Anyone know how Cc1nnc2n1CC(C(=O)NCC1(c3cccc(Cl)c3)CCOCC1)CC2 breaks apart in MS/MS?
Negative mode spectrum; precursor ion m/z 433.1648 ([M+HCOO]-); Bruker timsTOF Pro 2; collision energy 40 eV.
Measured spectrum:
low, below 5%	136.0868 [C7H10N3-] 150.0656 [C7H8N3O-] 159.0817 [C11H11O-] 108.0543
mid, 5-30%	165.0477 [C10H10Cl-]
high, above 30% of base peak	195.0580 [C11H12ClO-] 387.1591 [C20H24ClN4O2-]
CCS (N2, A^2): 211.4
